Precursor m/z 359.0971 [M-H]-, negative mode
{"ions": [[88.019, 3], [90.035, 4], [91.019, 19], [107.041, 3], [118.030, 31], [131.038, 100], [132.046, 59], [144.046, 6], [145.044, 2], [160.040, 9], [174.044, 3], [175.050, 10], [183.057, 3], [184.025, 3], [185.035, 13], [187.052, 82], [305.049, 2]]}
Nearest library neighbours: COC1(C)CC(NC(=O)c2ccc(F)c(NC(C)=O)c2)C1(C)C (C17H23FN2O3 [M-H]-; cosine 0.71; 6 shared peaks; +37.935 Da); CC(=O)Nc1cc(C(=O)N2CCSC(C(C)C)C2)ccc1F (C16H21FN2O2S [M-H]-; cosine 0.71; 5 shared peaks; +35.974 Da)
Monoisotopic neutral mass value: 360.1041
What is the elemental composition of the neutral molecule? C19H18ClFN2O2
Peak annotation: 187.052 C10H7N2O2-, 175.050 C9H7N2O2-, 160.040 C9H6NO2-, 132.046 C8H6NO-, 90.035 C6H4N-
Double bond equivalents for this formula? 11
Proposed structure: CC(=O)Nc1cc(C(=O)NCC2(c3cccc(Cl)c3)CC2)ccc1F
Instrument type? Bruker timsTOF Pro 2
CE: 60 eV
CCS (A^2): 193.7
